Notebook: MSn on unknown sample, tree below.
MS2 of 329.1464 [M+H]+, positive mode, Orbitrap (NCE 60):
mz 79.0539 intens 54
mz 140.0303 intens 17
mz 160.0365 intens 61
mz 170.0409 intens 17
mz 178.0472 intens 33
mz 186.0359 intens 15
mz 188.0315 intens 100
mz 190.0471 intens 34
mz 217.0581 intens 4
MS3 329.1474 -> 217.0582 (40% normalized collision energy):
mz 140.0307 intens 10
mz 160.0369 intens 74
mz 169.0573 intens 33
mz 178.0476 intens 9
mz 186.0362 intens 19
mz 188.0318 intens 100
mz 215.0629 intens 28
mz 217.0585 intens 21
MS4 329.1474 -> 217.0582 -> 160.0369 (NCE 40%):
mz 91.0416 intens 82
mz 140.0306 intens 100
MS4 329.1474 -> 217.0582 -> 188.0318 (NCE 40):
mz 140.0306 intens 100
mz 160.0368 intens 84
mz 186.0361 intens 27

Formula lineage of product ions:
C16H20F3N2O2+ -(C7H12O)-> C9H8F3N2O+ -(C2H3NO)-> C7H5F3N+
C16H20F3N2O2+ -(C7H12O)-> C9H8F3N2O+ -(CH3N)-> C8H5F3NO+
- Formula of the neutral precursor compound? C16H19F3N2O2
- SMILES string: Cc1nc(C(F)(F)F)ccc1C(=O)N1CCC(O)C12CCCC2
